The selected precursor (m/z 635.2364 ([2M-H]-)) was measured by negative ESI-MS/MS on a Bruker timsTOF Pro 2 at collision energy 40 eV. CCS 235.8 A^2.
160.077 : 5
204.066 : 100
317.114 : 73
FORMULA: C16H18N2O5
FRAGMENTS: 317.114 C16H17N2O5-, 204.066 C11H10NO3-, 160.077 C10H10NO-
SMILES: c12ccc(C(=O)N3CCOCC3C(=O)O)cc1CCN2C(C)=O
